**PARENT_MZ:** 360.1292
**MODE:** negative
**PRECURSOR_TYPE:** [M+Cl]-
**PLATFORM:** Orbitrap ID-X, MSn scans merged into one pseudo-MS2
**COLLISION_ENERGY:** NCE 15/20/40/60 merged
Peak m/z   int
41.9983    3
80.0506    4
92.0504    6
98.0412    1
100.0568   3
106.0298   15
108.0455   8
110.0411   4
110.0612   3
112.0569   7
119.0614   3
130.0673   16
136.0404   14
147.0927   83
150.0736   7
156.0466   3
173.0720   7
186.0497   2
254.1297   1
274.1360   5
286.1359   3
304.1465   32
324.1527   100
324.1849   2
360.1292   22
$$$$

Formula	C16H21F2N3O2
Fragments	324.1527 C16H20F2N3O2-; 304.1465 C16H19FN3O2-; 173.0720 C10H9N2O-; 150.0736 C6H10F2NO-; 147.0927 C9H11N2-; 136.0404 C7H6NO2-; 130.0673 C6H9FNO-; 108.0455 C6H6NO-
Groups	alcohol, urea, pyridine, piperidine
Smiles	O=C(Nc1cnc2c(c1)CCCC2)N1CCC(F)(F)C(CO)C1
